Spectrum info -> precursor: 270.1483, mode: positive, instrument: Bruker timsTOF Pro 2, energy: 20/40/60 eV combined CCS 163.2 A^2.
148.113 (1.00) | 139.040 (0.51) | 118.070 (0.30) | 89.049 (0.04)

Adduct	[M+H-H2O]+
Formula	C17H21NO3
Name	2-{[(cyclopent-3-en-1-yl)formamido]methyl}-2-phenylbutanoic acid
Smiles	CCC(CNC(=O)C1CC=CC1)(C(=O)O)c1ccccc1
